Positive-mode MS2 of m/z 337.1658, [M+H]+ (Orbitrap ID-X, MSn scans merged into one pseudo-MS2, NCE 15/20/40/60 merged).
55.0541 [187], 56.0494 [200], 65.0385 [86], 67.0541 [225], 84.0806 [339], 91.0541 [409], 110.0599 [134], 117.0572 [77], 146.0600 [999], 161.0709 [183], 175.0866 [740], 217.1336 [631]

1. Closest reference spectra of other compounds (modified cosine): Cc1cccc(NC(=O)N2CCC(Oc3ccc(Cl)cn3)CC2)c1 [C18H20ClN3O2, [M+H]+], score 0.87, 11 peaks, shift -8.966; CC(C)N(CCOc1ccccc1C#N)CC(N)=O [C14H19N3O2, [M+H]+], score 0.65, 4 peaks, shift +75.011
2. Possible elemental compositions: C19H20N4O2 (-0.3 ppm), C11H22ClFN8O (-1.2 ppm), C13H25ClF4N2O (-1.9 ppm), C14H21ClN8 (+2.2 ppm); 22 CHNOPSFCl formulas within 5 ppm
3. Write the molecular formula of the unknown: C19H20N4O2
4. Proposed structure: Cc1cccc(NC(=O)N2CCC(Oc3ncccc3C#N)CC2)c1
